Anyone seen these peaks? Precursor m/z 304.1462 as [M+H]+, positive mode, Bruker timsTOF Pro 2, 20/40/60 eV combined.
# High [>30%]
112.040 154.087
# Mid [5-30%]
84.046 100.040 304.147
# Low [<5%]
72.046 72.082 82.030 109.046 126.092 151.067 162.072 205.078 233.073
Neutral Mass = 303.1383
Fragments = 233.073 C12H10FN2O2+; 205.078 C11H10FN2O+; 126.092 C7H12NO+; 84.046 C4H6NO+
Diagnostic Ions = 109.046 = fluorobenzyl
Formula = C16H18FN3O2
Rdbe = 9
Groups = amide; benzene ring; aryl fluoride
Smiles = Cc1cc(-c2noc(CCC(=O)N3CC(C)C3)n2)ccc1F
